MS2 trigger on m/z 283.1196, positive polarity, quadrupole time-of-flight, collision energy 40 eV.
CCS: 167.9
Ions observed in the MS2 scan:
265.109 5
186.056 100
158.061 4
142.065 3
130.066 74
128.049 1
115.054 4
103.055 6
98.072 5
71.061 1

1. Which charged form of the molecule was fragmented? [M+H]+
2. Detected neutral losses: H2O (water) to 265.109
3. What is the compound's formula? C15H14N4O2
4. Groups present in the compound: amide, phenol, benzene ring, pyridine, pyrazole
5. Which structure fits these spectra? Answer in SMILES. Cc1c(C(=O)Nc2cnn(C)c2)c(O)nc2ccccc12
